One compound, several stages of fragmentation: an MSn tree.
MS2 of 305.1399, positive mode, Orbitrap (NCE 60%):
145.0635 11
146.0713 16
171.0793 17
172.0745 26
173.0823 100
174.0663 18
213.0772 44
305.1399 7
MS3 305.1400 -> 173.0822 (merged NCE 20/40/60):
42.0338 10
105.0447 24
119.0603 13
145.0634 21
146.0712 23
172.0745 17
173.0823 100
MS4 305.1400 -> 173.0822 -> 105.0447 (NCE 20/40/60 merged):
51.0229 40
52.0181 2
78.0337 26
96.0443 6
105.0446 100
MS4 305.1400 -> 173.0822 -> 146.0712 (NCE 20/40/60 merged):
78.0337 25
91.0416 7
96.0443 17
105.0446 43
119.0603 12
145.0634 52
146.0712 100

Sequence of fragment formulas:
C18H17N4O+ -(C9H8O)-> C9H9N4+ -(CHN)-> C8H8N3+
Adduct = [M+H]+
Formula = C18H16N4O
Smiles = c1nc(-c2cccnc2)ncc1NC(=O)CCc1ccccc1
Name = 3-PHENYL-N-[2-(PYRIDIN-3-YL)PYRIMIDIN-5-YL]PROPANAMIDE
